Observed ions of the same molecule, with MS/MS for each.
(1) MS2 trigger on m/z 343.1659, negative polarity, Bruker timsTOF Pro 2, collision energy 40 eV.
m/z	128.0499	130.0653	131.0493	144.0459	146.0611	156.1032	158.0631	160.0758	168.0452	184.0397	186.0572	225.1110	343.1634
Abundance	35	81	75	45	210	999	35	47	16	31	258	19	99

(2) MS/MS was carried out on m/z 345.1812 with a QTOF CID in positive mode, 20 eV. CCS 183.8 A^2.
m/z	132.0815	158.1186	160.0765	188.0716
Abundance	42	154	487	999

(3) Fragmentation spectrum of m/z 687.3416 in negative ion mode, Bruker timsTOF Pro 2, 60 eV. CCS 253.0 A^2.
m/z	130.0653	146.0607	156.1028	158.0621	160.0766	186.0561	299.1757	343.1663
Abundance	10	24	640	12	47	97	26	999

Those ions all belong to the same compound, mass 344.1732 from 343.1659 as [M-H]-, 344.1739 from 345.1812 as [M+H]+, 344.1744 from 687.3416 as [2M-H]-.
FORMULA: C19H24N2O4
FRAGMENTS: from the [M-H]- precursor, 186.0572 C11H8NO2-; 156.1032 C8H14NO2-; 146.0611 C9H8NO-; 131.0493 C9H7O-; 130.0653 C9H8N-
SMILES: O=C(O)CCC1CCN(C(=O)CN2C(=O)CCc3ccccc32)CC1
